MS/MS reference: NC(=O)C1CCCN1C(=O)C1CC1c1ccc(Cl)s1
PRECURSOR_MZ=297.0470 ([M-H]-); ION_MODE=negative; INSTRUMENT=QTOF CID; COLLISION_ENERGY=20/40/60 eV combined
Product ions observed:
mz,intensity,formula
297.0490,10,C13H14ClN2O2S-
261.0702,100,C13H13N2O2S-
199.0874,4,
164.0170,6,C8H6NOS-
146.9895,13,C8H3OS-
121.0101,15,
118.9963,14,C7H3S-
109.0095,5,
CCS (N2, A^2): 168.4
